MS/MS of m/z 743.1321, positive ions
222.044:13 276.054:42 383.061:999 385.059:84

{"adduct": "[2M+Na]+", "formula": "C13H14F2N4O4S", "precursor_ion": "C26H28F4N8NaO8S2+", "smiles": "CN1CCC(c2nc(-c3ccc(OCC(F)F)cn3)no2)S1(=O)=O", "instrument": "Bruker timsTOF Pro 2", "collision_energy": "40 eV", "ccs": "250.5"}
